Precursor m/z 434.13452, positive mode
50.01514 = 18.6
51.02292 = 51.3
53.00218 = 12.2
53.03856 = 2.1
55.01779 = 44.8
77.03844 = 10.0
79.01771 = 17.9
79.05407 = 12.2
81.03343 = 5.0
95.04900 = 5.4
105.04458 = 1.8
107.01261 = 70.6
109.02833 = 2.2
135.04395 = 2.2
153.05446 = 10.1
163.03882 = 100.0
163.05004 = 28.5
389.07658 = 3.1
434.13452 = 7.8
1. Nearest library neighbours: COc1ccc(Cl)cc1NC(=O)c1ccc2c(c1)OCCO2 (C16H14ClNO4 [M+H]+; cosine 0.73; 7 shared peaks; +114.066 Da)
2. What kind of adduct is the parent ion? [M+H]+
3. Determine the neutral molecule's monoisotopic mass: 433.1272
4. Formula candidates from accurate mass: C21H21F2N3O3S (+0.2 ppm), C24H17F6N (+1.7 ppm), C13H25F5NO7P (-3.8 ppm); 107 CHNOPSFCl formulas within 5 ppm
5. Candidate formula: C21H21F2N3O3S
6. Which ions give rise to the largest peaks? 389.07658 C19H15F2N2O3S+; 107.01261 C6H3O2+; 95.04900 C6H7O+; 81.03343 C5H5O+; 79.05407 C6H7+; 79.01771 C5H3O+; 77.03844 C6H5+; 51.02292 C4H3+
7. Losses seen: C2H7N (dimethylamine or ethylamine) to 389.07658
8. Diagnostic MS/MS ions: 77.03844 = phenyl
9. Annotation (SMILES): CN(C)CCCN(C(=O)c1ccc2c(c1)OCCO2)c1nc2c(F)cc(F)cc2s1
10. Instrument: Orbitrap ID-X, MSn scans merged into one pseudo-MS2
11. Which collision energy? merged NCE 20/30/40/60
